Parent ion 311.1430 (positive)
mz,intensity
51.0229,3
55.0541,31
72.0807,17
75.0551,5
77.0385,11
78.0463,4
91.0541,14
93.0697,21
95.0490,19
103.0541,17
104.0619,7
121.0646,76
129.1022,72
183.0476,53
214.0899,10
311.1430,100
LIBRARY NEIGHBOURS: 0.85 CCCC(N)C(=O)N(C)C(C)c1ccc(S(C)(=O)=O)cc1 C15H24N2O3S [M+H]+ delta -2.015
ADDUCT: [M+H]+
FORMULA: C15H22N2O3S
FRAGMENTS: 183.0476 C9H11O2S+, 129.1022 C6H13N2O+, 55.0541 C4H7+
DIAGNOSTIC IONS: 91.0541 = benzyl/tropylium, 77.0385 = phenyl
SMILES: CC(c1ccc(S(C)(=O)=O)cc1)N(C)C(=O)NC1CCC1
INSTRUMENT: Orbitrap ID-X, MSn scans merged into one pseudo-MS2
COLLISION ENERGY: NCE 15/20/40/60 merged
